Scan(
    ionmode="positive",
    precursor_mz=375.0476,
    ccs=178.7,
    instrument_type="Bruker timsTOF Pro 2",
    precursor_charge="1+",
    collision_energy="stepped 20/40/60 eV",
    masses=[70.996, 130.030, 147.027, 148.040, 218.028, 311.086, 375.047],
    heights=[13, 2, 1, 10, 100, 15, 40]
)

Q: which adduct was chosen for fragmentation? [M+H]+. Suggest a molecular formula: C17H14N2O4S2. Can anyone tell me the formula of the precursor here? C17H15N2O4S2+. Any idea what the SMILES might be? Cc1ccc(S(=O)(=O)Cc2csc(-c3cccc(C(=O)O)c3)n2)nc1.
